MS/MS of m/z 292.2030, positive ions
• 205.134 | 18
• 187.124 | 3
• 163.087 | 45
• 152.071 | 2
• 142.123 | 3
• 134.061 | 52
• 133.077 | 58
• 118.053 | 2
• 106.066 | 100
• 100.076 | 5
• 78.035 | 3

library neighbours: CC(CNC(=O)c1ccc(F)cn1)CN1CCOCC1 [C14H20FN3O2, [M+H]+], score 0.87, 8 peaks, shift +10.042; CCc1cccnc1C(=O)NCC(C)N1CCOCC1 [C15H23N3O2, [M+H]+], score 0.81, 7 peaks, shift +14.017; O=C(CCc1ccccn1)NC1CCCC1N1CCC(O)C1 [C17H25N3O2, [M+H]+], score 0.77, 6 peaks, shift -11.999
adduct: [M+H]+
formula: C16H25N3O2
fragments: 134.061 C8H8NO+; 133.077 C8H9N2+; 106.066 C7H8N+
rdbe: 6
smiles: CCc1cccnc1C(=O)NCC(C)CN1CCOCC1
instrument: Bruker timsTOF Pro 2
collision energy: 40 eV
ccs: 168.9
